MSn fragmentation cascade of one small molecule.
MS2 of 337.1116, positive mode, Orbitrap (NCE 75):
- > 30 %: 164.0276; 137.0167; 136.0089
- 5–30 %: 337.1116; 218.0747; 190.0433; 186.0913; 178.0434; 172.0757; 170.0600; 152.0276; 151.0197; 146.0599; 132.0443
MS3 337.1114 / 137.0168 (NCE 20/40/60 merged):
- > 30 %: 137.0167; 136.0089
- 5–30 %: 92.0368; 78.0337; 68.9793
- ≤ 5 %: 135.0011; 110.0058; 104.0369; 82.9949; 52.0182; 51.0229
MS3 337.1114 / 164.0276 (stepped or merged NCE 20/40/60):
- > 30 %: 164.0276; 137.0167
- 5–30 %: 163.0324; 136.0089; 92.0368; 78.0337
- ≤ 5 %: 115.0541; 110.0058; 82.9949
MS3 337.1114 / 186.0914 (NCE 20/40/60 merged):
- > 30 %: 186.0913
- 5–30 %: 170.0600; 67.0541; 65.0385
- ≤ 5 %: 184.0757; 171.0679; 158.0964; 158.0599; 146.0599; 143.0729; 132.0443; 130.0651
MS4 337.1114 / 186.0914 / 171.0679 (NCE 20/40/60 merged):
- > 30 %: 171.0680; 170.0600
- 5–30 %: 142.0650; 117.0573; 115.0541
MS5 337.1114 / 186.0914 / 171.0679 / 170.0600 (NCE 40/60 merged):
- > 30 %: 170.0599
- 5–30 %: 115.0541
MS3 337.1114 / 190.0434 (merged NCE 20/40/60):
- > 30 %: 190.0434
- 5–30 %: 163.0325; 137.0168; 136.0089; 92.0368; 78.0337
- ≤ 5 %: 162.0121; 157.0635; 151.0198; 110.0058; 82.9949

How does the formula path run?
C18H17N4OS+, minus C12H12N2O gives C6H5N2S+
C18H17N4OS+, minus C11H11NO gives C7H6N3S+
C18H17N4OS+, minus C6H5N3S gives C12H12NO+, minus CH3 gives C11H9NO+, minus H gives C11H8NO+
C18H17N4OS+, minus C9H9NO gives C9H8N3S+
1. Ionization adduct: [M+H]+
2. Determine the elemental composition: C18H16N4OS
3. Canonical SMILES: c1ccc2oc(C3CCCN(c4nc5cnccc5s4)C3)nc2c1
